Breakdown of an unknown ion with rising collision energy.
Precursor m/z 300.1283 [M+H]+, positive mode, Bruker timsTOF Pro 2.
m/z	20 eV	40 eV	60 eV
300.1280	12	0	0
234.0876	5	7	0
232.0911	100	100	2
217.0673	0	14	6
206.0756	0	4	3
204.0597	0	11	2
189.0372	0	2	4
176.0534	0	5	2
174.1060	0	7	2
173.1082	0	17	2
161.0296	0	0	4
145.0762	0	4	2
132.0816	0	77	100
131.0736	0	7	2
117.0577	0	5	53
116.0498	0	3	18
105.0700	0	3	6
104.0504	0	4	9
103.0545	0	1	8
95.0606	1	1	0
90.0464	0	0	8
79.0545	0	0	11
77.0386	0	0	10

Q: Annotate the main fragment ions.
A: 232.0911 C12H14N3S+; 217.0673 C11H11N3S+; 204.0597 C10H10N3S+; 79.0545 C6H7+
Q: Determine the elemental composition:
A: C15H17N5S
Q: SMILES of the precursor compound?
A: CCc1ccc(-c2nnc(SCCn3ccnc3)[nH]2)cc1
